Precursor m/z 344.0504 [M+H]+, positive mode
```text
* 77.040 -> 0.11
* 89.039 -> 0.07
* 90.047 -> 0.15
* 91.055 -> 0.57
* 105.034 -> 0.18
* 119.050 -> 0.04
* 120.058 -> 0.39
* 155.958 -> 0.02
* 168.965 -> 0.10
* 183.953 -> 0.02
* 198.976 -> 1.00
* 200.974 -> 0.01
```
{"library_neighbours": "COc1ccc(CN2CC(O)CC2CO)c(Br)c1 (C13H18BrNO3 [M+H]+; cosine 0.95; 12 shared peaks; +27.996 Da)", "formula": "C14H18BrNO4", "diagnostic_ions": "91.055 = benzyl/tropylium; 77.040 = phenyl", "groups": "ester; alcohol; methoxy; tertiary amine; benzene ring; pyrrolidine; aryl bromide", "smiles": "COC(=O)C1CC(O)CN1Cc1ccc(OC)cc1Br", "instrument": "Bruker timsTOF Pro 2", "collision_energy": "60 eV"}
